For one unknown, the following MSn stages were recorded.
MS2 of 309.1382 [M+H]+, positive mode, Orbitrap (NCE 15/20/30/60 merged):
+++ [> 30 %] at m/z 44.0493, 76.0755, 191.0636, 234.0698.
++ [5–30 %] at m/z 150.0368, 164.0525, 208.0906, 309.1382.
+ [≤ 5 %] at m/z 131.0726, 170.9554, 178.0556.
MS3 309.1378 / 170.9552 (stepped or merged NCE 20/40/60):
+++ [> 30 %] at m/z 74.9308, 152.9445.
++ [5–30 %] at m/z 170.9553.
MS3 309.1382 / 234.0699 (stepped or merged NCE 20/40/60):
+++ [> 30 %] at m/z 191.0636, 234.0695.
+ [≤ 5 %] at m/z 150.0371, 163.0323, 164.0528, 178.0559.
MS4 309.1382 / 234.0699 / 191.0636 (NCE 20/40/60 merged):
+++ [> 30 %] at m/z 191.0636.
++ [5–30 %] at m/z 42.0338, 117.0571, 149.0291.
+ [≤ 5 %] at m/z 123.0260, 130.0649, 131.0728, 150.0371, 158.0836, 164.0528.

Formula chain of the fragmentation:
C14H21N4O2S+, minus C3H9NO gives C11H12N3OS+, minus CHNO gives C10H11N2S+
Q: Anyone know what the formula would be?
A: C14H20N4O2S
Q: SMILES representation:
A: COCCNC(=O)NCCc1ccc(-c2cnn(C)c2)s1
